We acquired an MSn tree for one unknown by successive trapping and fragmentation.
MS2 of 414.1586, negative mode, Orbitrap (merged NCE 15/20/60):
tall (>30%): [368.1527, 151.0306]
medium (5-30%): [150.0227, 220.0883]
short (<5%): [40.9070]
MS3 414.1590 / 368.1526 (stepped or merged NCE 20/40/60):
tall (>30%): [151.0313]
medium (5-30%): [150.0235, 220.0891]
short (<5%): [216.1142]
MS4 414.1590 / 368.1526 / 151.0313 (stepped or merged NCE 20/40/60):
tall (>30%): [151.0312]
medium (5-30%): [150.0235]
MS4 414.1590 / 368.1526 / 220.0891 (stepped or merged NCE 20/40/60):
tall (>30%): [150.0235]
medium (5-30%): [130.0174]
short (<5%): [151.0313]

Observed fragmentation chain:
C20H21FN5O4-, minus CH2O2 gives C19H19FN5O2-, minus C12H15N3O gives C7H4FN2O-
C20H21FN5O4-, minus CH2O2 gives C19H19FN5O2-, minus C8H8N2O gives C11H11FN3O-
{"adduct": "[M+HCOO]-", "formula": "C19H20FN5O2", "smiles": "O=C(c1n[nH]c2c1CCCC2)N1CCC(Nc2nc3c(F)cccc3o2)C1"}
